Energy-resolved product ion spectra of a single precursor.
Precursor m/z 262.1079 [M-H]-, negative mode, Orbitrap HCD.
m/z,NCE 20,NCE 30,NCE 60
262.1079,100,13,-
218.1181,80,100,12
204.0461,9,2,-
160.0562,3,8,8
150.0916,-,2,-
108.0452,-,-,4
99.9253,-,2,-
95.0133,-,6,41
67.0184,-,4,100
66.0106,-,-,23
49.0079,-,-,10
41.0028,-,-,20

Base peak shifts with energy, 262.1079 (C14H16NO4-) first, then 67.0184 (C4H3O-) at the top of the ramp.
1. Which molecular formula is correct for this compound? C14H17NO4
2. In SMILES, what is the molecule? c1(C(=O)N2C(C(=O)O)CC3CCCCC32)ccco1
